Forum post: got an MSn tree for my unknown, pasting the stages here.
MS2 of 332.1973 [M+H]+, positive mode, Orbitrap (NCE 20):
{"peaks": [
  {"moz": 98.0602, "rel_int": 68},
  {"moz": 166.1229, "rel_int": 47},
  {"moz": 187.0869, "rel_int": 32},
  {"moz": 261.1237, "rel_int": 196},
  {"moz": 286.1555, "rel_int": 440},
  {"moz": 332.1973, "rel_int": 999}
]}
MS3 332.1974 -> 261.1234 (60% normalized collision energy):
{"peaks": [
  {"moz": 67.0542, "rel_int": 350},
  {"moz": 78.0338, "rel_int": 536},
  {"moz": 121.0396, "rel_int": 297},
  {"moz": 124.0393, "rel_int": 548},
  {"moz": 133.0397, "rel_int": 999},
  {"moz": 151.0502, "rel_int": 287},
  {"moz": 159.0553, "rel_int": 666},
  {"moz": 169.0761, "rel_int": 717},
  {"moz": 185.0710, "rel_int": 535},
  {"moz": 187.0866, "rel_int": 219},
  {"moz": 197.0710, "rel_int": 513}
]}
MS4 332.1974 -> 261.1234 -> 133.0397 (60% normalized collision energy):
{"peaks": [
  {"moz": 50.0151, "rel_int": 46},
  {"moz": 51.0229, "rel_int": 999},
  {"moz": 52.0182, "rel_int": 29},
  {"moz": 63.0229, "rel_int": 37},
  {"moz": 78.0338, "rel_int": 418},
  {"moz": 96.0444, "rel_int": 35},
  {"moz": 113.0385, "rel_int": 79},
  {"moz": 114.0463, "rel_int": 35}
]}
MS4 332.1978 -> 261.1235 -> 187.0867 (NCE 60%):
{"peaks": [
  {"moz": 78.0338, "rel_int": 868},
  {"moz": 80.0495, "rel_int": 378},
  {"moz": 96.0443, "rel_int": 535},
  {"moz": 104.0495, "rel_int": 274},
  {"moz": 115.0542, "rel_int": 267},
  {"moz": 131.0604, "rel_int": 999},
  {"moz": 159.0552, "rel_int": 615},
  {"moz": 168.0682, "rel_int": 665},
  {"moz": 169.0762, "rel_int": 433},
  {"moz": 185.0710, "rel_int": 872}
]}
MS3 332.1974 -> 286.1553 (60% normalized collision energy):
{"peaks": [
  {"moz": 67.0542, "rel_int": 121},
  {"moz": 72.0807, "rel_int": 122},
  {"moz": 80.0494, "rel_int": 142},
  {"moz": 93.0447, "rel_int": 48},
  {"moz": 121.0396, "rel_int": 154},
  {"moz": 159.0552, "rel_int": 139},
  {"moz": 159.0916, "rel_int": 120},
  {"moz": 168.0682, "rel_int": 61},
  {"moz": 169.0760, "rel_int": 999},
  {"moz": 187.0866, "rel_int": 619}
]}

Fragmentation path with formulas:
C18H26N3O3+ -(C4H9N)-> C14H17N2O3+ -(C7H12O2)-> C7H5N2O+
C18H26N3O3+ -(C4H9N)-> C14H17N2O3+ -(C3H6O2)-> C11H11N2O+
C18H26N3O3+ -(C2H6O)-> C16H20N3O2+
{"formula": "C18H25N3O3", "smiles": "CCOC(=O)c1cccnc1N1CCC(C(=O)N2CCCC2)CC1"}
